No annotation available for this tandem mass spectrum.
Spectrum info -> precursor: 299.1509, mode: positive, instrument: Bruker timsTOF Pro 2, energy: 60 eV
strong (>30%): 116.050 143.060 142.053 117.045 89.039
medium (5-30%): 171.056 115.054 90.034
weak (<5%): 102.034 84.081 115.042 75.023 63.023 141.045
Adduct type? [M+H]+. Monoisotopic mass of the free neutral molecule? 298.1430. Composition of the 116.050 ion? C8H6N+. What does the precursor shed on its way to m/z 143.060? C7H12N2O2. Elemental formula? C16H18N4O2. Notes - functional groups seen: amide; lactam; benzene ring; pyrazole. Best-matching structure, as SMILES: C1CCCNC(=O)C1NC(=O)c1ccc(-n2cccn2)cc1.
